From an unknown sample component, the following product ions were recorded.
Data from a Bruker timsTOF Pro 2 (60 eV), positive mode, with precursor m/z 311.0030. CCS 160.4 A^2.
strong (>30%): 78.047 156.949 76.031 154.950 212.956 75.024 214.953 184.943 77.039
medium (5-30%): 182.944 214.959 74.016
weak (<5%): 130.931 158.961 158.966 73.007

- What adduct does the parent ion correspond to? [M+H]+
- Monoisotopic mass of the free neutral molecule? 309.9953
- Formula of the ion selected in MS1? C12H12BrN2O3+
- Fragmentation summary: 214.959 C7H6BrNO2+; 212.956 C8H6BrO2+; 182.944 C7H4BrO+; 154.950 C6H4Br+; 78.047 C6H6+; 77.039 C6H5+; 76.031 C6H4+; 75.024 C6H3+
- Fragment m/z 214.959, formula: C7H6BrNO2+
- Which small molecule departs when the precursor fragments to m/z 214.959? C5H6NO
- Diagnostic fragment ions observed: 77.039 = phenyl
- Top-ranked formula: C12H11BrN2O3
- Ring/double-bond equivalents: 8
- What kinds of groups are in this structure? urea; benzene ring; aryl bromide; alkyne
- Write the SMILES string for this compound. C#CCNC(=O)NCc1cc(Br)c2c(c1)OCO2
